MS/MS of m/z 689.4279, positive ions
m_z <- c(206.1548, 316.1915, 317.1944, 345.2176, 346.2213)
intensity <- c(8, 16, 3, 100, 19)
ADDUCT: [2M+H]+
FORMULA: C20H28N2O3
SMILES: c1ccc(CCCOC2CCN(C(=O)C3(C)CCC(=O)NC3)C2)cc1
INSTRUMENT: Bruker timsTOF Pro 2
COLLISION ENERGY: 40 eV
CCS: 258.9
